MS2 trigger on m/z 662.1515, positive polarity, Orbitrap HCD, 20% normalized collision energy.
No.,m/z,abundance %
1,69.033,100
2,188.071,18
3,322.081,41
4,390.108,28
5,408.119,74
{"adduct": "[M+H]+", "formula": "C32H23ClF3N7O4", "fragments": "69.033 C4H5O+", "smiles": "O=C(Nc1cccc(-c2nc(-c3ccc(NC(=O)c4cccnc4)cc3Cl)no2)c1)Nc1ccc(NC(=O)C2CC2)c(C(F)(F)F)c1", "name": "EGFR-IN-8"}
